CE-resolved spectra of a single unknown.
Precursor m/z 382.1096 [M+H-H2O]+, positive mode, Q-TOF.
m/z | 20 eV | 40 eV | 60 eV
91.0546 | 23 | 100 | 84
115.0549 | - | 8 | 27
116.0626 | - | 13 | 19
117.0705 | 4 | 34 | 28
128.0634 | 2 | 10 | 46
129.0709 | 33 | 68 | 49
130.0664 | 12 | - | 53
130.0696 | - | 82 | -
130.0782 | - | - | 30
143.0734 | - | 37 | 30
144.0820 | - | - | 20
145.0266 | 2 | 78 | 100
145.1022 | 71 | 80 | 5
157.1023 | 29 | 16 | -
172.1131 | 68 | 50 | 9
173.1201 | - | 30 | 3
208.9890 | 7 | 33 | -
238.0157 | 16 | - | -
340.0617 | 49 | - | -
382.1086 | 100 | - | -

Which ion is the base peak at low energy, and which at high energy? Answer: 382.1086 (C19H19F3NO2S+) and 145.0266 (C7H4F3+), respectively.
FORMULA: C19H20F3NO3S
SMILES: c1(C(F)(F)F)ccccc1S(=O)(=O)N(Cc1ccccc1)C(CO)C1CC1
